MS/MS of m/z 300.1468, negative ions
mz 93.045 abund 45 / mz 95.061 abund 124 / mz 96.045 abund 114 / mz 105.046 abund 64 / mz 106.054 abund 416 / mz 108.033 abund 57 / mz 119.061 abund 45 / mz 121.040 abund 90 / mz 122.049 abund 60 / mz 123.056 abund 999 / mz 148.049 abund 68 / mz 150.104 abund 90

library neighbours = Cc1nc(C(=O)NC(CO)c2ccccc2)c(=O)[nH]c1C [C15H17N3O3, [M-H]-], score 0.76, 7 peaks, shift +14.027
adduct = [M-H]-
formula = C15H19N5O2
precursor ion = C15H18N5O2-
groups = amide, piperidine, pyrazole
smiles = Cc1nc(C(=O)N2CCCCC2c2cn[nH]c2)c(=O)[nH]c1C
name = 5,6-dimethyl-3-[2-(1H-pyrazol-4-yl)piperidine-1-carbonyl]-1,2-dihydropyrazin-2-one
instrument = Bruker timsTOF Pro 2
collision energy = 60 eV
ccs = 176.2
